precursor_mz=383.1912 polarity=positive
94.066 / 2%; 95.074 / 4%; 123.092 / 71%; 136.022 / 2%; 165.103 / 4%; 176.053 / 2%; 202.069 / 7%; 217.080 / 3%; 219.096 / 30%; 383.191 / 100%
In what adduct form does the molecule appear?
[M+H]+
Suggest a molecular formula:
C21H26N4OS
In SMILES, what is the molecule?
c1ccc2sc(C3CCN(C(=O)CCc4c(C)nn(C)c4C)CC3)nc2c1
Instrument:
Bruker timsTOF Pro 2
Energy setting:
stepped 20/40/60 eV
CCS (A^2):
182.3
